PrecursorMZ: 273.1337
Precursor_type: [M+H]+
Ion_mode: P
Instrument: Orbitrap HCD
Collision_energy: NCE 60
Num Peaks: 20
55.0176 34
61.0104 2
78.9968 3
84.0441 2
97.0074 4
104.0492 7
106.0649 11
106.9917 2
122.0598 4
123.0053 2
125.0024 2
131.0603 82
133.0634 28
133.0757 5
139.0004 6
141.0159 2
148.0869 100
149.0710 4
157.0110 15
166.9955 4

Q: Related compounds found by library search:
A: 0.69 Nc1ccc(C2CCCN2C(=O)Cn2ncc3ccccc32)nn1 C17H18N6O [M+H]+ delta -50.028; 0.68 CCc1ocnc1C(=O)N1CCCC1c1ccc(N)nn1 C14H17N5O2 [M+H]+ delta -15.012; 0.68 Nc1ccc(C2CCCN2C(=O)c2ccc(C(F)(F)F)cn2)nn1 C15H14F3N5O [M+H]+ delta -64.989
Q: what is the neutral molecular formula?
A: C14H16N4O2
Q: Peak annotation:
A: 148.0869 C8H10N3+; 133.0634 C7H7N3+; 106.0649 C7H8N+; 104.0492 C7H6N+; 55.0176 C3H3O+
Q: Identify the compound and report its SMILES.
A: C1(c2nc(-c3ncccc3CC)no2)CN(C(C)=O)C1
